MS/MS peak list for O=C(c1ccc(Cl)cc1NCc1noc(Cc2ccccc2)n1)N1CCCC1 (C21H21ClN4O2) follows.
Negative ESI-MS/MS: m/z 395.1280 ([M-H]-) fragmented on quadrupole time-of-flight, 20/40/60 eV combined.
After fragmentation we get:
# mz,RA
104.0510,16
117.0346,8
132.0435,2
146.0261,2
158.0486,100
159.0581,4
169.0199,3
179.0005,3
223.0646,56
281.0550,2
324.0565,2
395.1274,65
